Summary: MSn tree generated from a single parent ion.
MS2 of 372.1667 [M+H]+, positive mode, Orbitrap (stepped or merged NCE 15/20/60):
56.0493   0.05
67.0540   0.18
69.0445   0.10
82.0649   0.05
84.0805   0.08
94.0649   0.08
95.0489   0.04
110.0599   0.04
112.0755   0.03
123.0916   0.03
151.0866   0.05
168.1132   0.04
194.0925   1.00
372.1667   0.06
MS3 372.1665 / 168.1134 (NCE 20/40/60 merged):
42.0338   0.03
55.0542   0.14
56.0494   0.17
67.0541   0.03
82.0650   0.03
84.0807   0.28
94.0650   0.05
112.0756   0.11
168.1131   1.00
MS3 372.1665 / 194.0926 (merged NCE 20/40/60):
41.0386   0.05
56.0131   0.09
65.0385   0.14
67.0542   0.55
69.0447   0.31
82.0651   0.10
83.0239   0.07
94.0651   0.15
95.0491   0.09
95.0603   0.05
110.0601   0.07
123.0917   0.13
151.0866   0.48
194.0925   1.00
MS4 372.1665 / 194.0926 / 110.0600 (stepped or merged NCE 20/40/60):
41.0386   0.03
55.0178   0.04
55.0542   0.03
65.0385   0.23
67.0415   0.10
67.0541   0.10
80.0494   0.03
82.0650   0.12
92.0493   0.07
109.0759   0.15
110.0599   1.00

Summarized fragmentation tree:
C18H22N5O4+, minus C10H8N2O3 gives C8H14N3O+
C18H22N5O4+, minus C9H10N2O2 gives C9H12N3O2+, minus C3H4N2O gives C6H8NO+
formula: C18H21N5O4
smiles: Cc1noc(C2CCN(C(=O)Nc3ccc4c(c3)NC(=O)C(C)O4)CC2)n1
